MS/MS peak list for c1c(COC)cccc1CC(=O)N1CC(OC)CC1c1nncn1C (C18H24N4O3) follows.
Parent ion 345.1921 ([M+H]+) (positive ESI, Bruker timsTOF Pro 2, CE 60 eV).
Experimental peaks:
**DOMINANT** 68.0506 [C4H6N+] / 79.0556 [C6H7+] / 84.0569 [C3H6N3+] / 100.0762 [C5H10NO+] / 103.0549 [C8H7+] / 105.0707 [C8H9+] / 170.0969 [C12H12N+]
**INTERMEDIATE** 77.0401 [C6H5+] / 101.0600 / 104.0621 [C8H8+] / 128.0642 / 129.0762 / 131.0484 [C9H7O+] / 143.0880 / 144.0802 [C10H10N+]
CCS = 251.7
